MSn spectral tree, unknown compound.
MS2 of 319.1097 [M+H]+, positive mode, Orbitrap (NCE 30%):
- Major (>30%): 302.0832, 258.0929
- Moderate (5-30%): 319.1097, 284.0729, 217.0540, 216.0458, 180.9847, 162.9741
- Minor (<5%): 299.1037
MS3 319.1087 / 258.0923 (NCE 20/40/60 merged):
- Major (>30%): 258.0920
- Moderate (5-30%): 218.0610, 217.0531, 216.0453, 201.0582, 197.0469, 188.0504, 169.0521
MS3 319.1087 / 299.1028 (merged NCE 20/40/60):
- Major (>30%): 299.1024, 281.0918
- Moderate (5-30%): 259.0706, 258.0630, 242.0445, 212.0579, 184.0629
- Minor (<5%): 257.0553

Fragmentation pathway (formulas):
C16H16FN2O4+, minus CH3NO2 gives C15H13FNO2+
C16H16FN2O4+, minus FH gives C16H15N2O4+
{"formula": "C16H15FN2O4", "class": "Quinolines and derivatives / Quinoline carboxylic acids", "smiles": "O=c1c(C(=O)O)cn2c3c(c(C4(N)CC4)c(F)cc13)OCC2C", "name": "Pazufloxacin"}
